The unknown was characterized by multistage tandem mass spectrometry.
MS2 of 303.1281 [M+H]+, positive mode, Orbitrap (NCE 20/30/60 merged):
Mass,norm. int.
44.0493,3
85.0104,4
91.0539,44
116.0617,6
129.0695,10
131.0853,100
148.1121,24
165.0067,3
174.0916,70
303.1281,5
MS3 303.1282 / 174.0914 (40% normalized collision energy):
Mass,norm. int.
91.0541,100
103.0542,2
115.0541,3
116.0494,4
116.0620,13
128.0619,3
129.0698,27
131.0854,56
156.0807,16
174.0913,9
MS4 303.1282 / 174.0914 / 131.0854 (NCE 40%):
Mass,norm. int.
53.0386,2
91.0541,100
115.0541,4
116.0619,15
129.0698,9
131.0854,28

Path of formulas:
C15H19N4OS+, minus C4H7N3S gives C11H12NO+, minus CHNO gives C10H11+
Based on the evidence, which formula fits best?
C15H18N4OS
Suggested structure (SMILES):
c1ccc2c(c1)CN(C(=O)NC(C)c1csnn1)C(C)C2
